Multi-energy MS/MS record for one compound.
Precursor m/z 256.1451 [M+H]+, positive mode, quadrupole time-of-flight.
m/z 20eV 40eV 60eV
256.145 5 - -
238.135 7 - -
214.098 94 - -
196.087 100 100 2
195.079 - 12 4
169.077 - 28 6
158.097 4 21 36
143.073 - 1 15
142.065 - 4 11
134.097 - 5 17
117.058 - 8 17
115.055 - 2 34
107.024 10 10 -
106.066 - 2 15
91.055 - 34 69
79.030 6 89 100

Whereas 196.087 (C12H10N3+) is the most intense fragment under gentle conditions, 79.030 (C4H3N2+) prevails under harsh ones.
1. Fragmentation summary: 214.098 C12H12N3O+; 196.087 C12H10N3+; 158.097 C11H12N+; 143.073 C10H9N+; 142.065 C10H8N+; 134.097 C9H12N+; 117.058 C8H7N+; 115.055 C9H7+
2. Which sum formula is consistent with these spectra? C15H17N3O
3. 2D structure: Cc1cccc(C(C)C)c1NC(=O)c1cnccn1
4. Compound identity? N-[2-methyl-6-(propan-2-yl)phenyl]pyrazine-2-carboxamide
